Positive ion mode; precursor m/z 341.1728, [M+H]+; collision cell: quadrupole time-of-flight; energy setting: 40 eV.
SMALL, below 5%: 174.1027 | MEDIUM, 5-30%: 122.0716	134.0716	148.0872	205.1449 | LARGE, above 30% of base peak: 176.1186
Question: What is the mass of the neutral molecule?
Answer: 340.1648
Question: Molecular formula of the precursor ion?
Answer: C17H21N6O2+
Question: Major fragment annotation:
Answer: 176.1186 C10H14N3+, 148.0872 C8H10N3+, 122.0716 C6H8N3+
Question: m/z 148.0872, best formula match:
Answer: C8H10N3+
Question: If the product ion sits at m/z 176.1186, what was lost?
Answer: C7H7N3O2
Question: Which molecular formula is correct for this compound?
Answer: C17H20N6O2
Question: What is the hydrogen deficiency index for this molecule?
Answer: 11
Question: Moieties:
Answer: secondary amine; aniline nitrogen; piperidine; furan
Question: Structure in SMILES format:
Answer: Cc1ccc(N2CCCC(NCc3nc(-c4ccoc4)no3)C2)nn1
